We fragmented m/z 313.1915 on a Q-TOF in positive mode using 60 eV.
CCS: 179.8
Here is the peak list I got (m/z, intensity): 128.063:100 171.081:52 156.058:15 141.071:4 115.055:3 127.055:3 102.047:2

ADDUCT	[M+H]+
CANDIDATE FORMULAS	C19H24N2O2 (+1.4 ppm), C16H28ClF3 (+3.4 ppm), C17H29O3P (-3.9 ppm), C18H29ClO2 (-4.4 ppm); 25 CHNOPSFCl formulas within 10 ppm
FORMULA	C19H24N2O2
PRECURSOR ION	C19H25N2O2+
FRAGMENTS	171.081 C12H11O+, 156.058 C11H8O+, 141.071 C11H9+, 128.063 C10H8+, 115.055 C9H7+
SMILES	CNC(=O)C1CCCN(Cc2ccc3cc(OC)ccc3c2)C1
NAME	1-[(6-methoxynaphthalen-2-yl)methyl]-N-methylpiperidine-3-carboxamide
